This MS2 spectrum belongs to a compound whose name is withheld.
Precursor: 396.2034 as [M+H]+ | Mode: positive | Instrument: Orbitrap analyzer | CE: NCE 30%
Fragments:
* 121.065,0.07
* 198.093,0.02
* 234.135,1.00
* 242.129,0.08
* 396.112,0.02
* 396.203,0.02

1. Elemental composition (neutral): C21H25N5O3
2. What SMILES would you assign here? CCCc1cc(=O)nc(-n2nc(C)cc2NC(=O)CCc2ccc(OC)cc2)[nH]1
